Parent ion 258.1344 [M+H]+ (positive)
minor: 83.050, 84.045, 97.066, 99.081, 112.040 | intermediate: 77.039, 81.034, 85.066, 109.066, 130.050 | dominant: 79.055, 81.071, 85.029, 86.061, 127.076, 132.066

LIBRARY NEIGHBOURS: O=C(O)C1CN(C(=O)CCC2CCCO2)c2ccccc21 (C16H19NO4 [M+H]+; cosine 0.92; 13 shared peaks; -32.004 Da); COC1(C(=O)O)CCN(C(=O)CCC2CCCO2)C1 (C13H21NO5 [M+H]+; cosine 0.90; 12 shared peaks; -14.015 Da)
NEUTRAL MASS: 257.1263
FORMULA: C12H19NO5
GROUPS: carboxylic acid; amide; morpholine
SMILES: O=C(O)C1CN(C(=O)CCC2CCCO2)CCO1
INSTRUMENT: Bruker timsTOF Pro 2
COLLISION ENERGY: 40 eV
CCS: 154.5
